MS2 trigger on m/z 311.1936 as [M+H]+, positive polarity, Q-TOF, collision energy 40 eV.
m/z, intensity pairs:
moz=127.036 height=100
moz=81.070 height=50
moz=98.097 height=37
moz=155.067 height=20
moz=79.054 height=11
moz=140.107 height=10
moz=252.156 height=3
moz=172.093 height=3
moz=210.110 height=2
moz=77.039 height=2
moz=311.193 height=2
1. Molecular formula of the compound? C17H24F2N2O
2. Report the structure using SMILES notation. CC(=O)NC1CCC(NCC(C)c2ccc(F)c(F)c2)CC1
